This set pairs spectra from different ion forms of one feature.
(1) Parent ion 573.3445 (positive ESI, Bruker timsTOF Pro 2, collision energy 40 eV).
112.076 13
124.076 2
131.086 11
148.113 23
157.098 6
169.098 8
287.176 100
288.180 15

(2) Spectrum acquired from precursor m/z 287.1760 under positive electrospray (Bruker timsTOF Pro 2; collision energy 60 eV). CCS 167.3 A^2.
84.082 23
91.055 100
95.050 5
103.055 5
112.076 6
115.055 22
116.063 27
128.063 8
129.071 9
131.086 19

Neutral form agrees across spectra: 286.1686 from 573.3445 as [2M+H]+; 286.1687 from 287.1760 as [M+H]+.
Q: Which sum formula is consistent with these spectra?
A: C17H22N2O2
Q: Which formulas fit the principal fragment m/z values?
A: from the [2M+H]+ precursor, 287.176 C17H23N2O2+; 169.098 C8H13N2O2+; 148.113 C10H14N+; 131.086 C10H11+; 112.076 C6H10NO+
Q: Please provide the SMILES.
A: O=C1CCCCC(C(=O)N2CCC2Cc2ccccc2)N1
